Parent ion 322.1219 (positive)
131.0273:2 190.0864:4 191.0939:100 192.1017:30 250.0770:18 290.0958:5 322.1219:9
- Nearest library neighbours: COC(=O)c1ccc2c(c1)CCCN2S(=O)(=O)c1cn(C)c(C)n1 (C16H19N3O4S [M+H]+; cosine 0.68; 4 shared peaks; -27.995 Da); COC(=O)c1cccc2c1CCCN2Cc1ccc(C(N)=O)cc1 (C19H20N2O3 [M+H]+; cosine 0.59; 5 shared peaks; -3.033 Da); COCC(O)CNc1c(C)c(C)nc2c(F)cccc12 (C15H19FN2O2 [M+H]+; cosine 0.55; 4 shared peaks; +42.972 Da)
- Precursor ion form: [M+H]+
- Formula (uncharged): C15H19N3O3S
- Ion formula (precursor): C15H20N3O3S+
- Give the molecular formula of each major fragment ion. 290.0958 C14H16N3O2S+; 192.1017 C11H14NO2+; 191.0939 C11H13NO2+; 190.0864 C11H12NO2+
- Translate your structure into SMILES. COCc1nsc(N2CCc3cc(OC)c(OC)cc3C2)n1
- What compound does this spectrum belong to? 6,7-dimethoxy-2-[3-(methoxymethyl)-1,2,4-thiadiazol-5-yl]-1,2,3,4-tetrahydroisoquinoline
- Which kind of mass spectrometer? Orbitrap ID-X
- Which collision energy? 30% (normalized)
